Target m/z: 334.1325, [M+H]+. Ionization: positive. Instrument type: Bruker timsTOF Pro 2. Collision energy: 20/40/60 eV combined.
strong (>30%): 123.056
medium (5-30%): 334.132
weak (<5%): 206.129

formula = C17H20ClN3O2
smiles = Cc1c(C(=O)N2CCC(Oc3ccccc3Cl)CC2)cnn1C
